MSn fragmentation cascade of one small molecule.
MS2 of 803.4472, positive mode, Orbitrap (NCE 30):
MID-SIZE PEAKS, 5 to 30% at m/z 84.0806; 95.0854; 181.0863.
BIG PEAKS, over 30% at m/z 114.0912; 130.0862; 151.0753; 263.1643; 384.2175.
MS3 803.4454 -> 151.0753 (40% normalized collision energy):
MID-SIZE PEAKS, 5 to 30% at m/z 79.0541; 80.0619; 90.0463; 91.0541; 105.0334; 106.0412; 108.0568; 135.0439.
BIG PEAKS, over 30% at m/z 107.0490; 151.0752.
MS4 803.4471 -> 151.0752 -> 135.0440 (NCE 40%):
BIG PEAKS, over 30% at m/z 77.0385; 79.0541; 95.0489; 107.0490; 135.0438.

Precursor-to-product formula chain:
C46H63N2O10+ -(C37H52N2O8)-> C9H11O2+ -(CH4)-> C8H7O2+
- Ion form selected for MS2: [M+H]+
- Write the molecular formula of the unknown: C46H62N2O10
- Annotated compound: SAFit2
- SMILES: COc1ccc(CCC(OC(=O)C2CCCCN2C(=O)C(c2cc(OC)c(OC)c(OC)c2)C2CCCCC2)c2cccc(OCCN3CCOCC3)c2)cc1OC
